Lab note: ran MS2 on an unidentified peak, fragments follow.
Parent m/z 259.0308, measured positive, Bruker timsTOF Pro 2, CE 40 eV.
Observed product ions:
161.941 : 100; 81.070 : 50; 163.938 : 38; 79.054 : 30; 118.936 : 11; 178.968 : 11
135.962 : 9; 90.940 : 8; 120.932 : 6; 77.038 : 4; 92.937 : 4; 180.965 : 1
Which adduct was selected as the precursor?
[M+H-CH3OH]+
Composition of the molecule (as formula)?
C11H15ClN2O3S
Identify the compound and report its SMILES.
COC1(CNC(=O)c2snc(O)c2Cl)CCCC1
